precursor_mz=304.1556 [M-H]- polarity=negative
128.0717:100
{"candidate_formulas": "C17H23NO4 (+0.6 ppm), C11H24N5O3P (+3.9 ppm), C12H23F4NO3 (+4.8 ppm); 18 CHNOPSFCl formulas within 10 ppm", "formula": "C17H23NO4", "fragments": "128.0717 C6H10NO2-", "smiles": "CCC(CNC(=O)C1CCCCO1)(C(=O)O)c1ccccc1", "name": "2-{[(oxan-2-yl)formamido]methyl}-2-phenylbutanoic acid", "instrument": "Bruker timsTOF Pro 2", "collision_energy": "20 eV", "ccs": "171.2"}
